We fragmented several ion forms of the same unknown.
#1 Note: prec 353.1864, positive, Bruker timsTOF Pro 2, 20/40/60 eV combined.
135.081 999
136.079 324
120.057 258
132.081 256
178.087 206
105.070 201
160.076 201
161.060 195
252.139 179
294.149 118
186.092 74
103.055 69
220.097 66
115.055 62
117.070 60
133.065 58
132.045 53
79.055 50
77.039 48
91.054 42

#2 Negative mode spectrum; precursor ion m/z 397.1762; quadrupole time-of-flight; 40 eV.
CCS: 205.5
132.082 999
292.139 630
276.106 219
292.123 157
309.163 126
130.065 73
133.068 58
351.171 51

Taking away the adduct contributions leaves 352.1791 from 353.1864 as [M+H]+; 352.1780 from 397.1762 as [M+HCOO]-.
{"formula": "C21H24N2O3", "fragments": "from the [M+HCOO]- precursor, 309.163 C19H21N2O2-; 292.139 C19H18NO2-; 276.106 C18H14NO2-; 133.068 C9H9O-; 132.082 C9H10N-", "smiles": "COc1ccc(C(CC(=O)Nc2ccc3c(c2)CCC3)NC(C)=O)cc1"}
